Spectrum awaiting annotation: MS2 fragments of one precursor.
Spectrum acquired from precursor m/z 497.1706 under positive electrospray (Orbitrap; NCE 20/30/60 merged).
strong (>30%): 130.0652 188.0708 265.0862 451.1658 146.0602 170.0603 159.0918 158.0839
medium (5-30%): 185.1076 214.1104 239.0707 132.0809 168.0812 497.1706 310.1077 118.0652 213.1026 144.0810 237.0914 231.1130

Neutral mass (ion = [M+H]+): 497.1706 - 1.0073 = 496.1633 Da.
Considering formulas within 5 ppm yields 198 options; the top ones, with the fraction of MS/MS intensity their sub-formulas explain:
C27H26F2N2O3S +0.2 ppm, 100%
C29H24N2O6 -0.2 ppm, 100%
C19H22F2N8O6 +0.6 ppm, 100%
Rather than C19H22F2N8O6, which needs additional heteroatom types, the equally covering C29H24N2O6 is selected (-0.2 ppm, RDBE 19).
Product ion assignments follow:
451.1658 C28H23N2O4+, loss of formic acid (or H2O + CO) (CH2O2)
265.0862 C17H13O3+, loss of C12H12N2O3
188.0708 C11H10NO2+, loss of C18H15NO4
170.0603 C11H8NO+, loss of C18H17NO5
130.0652 C9H8N+, loss of C20H17NO6; indolylmethyl (quinolinium)
Likely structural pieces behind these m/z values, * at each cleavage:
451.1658 *C(Cc1c[nH]c2ccccc12)NC(=O)C(C)Oc1ccc2c(-c3ccccc3)cc(=O)oc2c1
265.0862 *C(C)Oc1ccc2c(-c3ccccc3)cc(=O)oc2c1
188.0708 *C(Cc1c[nH]c2ccccc12)C(=O)O
170.0603 *C(=O)C(*)Cc1c[nH]c2ccccc12
Class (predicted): Phenylpropanoids and polyketides > Neoflavonoids
The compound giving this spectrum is EiM07-19711, C29H24N2O6, SMILES CC(Oc1ccc2c(-c3ccccc3)cc(=O)oc2c1)C(=O)NC(Cc1c[nH]c2ccccc12)C(=O)O.
